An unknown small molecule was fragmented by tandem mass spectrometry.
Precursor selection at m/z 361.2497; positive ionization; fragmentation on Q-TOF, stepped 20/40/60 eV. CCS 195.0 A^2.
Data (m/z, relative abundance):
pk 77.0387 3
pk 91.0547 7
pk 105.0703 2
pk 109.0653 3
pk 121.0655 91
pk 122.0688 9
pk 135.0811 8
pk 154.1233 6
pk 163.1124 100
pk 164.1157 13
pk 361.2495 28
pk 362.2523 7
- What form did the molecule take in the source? [M+H]+
- What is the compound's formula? C21H32N2O3
- Candidate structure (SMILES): COc1ccc(C(NC(=O)CN2CCOC3(CCCC3)C2)C(C)C)cc1
